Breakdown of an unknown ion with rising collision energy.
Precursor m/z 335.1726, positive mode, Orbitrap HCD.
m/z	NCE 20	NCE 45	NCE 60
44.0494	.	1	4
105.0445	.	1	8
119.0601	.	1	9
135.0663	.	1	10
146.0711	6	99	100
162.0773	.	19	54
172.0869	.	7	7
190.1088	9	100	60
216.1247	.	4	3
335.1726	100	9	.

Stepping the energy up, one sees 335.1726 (C17H19N8+) lose its lead to 146.0711 (C8H8N3+).
Which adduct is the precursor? [M+H]+
Give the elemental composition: C17H18N8
Best-matching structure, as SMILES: c1nc2c(N3CCN(c4ncccc4C#N)CC3)ncnc2n1CC
